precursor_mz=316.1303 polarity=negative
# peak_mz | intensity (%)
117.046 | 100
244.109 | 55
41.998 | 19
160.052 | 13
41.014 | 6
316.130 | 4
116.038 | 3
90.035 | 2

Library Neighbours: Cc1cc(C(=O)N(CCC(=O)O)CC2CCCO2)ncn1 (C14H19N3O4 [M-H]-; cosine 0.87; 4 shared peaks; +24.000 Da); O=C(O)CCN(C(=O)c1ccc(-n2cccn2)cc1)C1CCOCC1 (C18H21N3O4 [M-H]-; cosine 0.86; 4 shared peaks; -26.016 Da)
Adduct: [M-H]-
Neutral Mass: 317.1376
Formula: C16H19N3O4
Precursor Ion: C16H18N3O4-
Fragments: 244.109 C13H14N3O2-, 160.052 C8H6N3O-, 117.046 C7H5N2-, 116.038 C7H4N2-, 41.998 CNO-
Smiles: O=C(O)CCN(CC1CCCO1)C(=O)c1ccc2[nH]ncc2c1
Instrument: Orbitrap ID-X, MSn scans merged into one pseudo-MS2
Collision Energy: stepped or merged NCE 20/30/40/60
